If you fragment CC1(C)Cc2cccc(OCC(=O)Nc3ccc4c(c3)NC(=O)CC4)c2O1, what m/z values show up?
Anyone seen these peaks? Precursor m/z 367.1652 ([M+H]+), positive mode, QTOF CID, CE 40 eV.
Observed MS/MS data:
  mz:91.0547 ab:9 C7H7+
  mz:119.0856 ab:9 C9H11+
  mz:135.0444 ab:100 C8H7O2+
  mz:147.0830 ab:14
  mz:149.0602 ab:15 C9H9O2+
  mz:161.0735 ab:14
  mz:162.0789 ab:46 C9H10N2O+
  mz:163.0861 ab:46 C9H11N2O+
  mz:164.0844 ab:16 C10H12O2+
  mz:175.0866 ab:29 C10H11N2O+
  mz:177.0914 ab:16 C11H13O2+
  mz:203.0815 ab:11 C11H11N2O2+
Ion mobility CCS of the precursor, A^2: 195.2
